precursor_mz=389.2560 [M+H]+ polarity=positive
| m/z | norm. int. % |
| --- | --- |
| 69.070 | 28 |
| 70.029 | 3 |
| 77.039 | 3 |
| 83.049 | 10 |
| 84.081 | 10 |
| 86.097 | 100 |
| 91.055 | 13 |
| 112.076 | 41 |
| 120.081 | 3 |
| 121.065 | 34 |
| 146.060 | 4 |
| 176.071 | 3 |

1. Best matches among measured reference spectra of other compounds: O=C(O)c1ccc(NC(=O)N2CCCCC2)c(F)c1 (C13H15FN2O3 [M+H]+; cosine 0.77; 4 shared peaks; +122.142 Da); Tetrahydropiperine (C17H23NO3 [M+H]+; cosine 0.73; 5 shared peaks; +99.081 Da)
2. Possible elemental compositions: C11H33FN10O2S (-1.4 ppm), C13H34ClFN8O2 (+2.6 ppm), C21H32N4O3 (+3.3 ppm); 31 CHNOPSFCl formulas within 10 ppm
3. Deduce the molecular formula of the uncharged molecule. C21H32N4O3
4. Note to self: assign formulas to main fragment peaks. 146.060 C9H8NO+, 121.065 C8H9O+, 112.076 C6H10NO+, 91.055 C7H7+, 86.097 C5H12N+, 84.081 C5H10N+, 83.049 C5H7O+, 69.070 C5H9+
5. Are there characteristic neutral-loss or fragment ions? 91.055 = benzyl/tropylium, 77.039 = phenyl
6. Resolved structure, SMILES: C1(C)CCN(C(=O)NCc2ccc(CNC(=O)N3CCC(C)C3)cc2OC)C1
7. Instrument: Bruker timsTOF Pro 2
8. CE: 60 eV
9. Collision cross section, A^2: 206.9
